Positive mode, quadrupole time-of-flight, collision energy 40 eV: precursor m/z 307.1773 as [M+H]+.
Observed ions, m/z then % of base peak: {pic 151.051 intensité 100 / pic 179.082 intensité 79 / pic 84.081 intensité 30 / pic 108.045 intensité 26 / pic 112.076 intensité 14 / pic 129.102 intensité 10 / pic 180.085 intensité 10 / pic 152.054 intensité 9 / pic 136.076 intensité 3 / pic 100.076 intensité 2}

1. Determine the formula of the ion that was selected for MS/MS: C15H23N4O3+
2. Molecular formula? C15H22N4O3
3. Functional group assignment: amide, urea, pyridine, pyrrolidine
4. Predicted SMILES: CCOc1ccc(NC(=O)N2CCC(C)(C(N)=O)C2)nc1C
5. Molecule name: N1-(5-ethoxy-6-methylpyridin-2-yl)-3-methylpyrrolidine-1,3-dicarboxamide
